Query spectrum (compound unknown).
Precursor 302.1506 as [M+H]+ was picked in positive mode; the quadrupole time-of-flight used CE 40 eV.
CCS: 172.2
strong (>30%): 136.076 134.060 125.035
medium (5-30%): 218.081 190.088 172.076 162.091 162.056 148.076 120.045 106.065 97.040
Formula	C16H19N3O3
Smiles	CC(C)c1noc(CCC(=O)N2CCOc3ccccc32)n1
